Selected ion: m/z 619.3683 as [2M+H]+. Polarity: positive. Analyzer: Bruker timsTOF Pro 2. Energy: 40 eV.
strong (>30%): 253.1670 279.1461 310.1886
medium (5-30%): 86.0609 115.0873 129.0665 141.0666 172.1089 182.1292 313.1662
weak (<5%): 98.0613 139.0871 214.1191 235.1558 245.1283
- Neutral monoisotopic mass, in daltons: 309.1801
- So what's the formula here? C14H23N5O3
- Main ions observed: 310.1886 C14H24N5O3+; 279.1461 C13H19N4O3+; 253.1670 C12H21N4O2+; 182.1292 C9H16N3O+; 141.0666 C6H9N2O2+
- SMILES: CNC(=O)NCCC(=O)N1CCOCC1c1c(C)n[nH]c1C
